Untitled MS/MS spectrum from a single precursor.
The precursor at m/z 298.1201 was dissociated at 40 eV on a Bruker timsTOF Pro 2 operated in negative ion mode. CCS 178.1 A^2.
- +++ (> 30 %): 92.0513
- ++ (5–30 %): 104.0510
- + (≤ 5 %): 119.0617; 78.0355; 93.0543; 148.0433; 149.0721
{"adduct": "[M-H]-", "formula": "C16H17N3O3", "groups": "carboxylic acid; amide; pyridine", "smiles": "CCc1ccnc(C(=O)NC(Cc2ccncc2)C(=O)O)c1"}
